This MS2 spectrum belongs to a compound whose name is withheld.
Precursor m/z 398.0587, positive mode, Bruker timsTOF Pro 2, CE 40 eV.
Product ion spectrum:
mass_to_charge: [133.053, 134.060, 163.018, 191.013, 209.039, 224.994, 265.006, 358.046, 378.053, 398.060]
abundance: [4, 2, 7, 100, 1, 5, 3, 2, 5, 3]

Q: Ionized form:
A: [M+H]+
Q: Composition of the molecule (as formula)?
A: C17H11F4N3O2S
Q: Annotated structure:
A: COc1ccc(-c2nsc(NC(=O)c3ccc(F)cc3C(F)(F)F)n2)cc1
Q: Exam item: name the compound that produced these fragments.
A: 4-fluoro-N-[3-(4-methoxyphenyl)-1,2,4-thiadiazol-5-yl]-2-(trifluoromethyl)benzamide
